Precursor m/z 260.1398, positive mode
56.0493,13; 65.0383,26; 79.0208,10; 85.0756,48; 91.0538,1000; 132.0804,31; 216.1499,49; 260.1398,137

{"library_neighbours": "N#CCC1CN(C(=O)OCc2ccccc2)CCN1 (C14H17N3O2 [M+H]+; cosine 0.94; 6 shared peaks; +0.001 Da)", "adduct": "[M+H]+", "candidate_formulas": "C6H19ClFN7O (+0.6 ppm), C7H17N9S (-0.9 ppm), C14H17N3O2 (+1.7 ppm), C11H18FN3O3 (-2.7 ppm), C11H21ClF3N (+4.1 ppm); 7 CHNOPSFCl formulas within 5 ppm", "formula": "C14H17N3O2", "fragments": "216.1499 C13H18N3+; 91.0538 C7H7+; 85.0756 C4H9N2+", "neutral_losses": "CO2 (carbon dioxide) to 216.1499", "groups": "secondary amine, nitrile, carbamate, benzene ring, piperazine", "smiles": "N#CCC1CNCCN1C(=O)OCc1ccccc1", "instrument": "Orbitrap ID-X", "collision_energy": "stepped or merged NCE 15/20/60"}
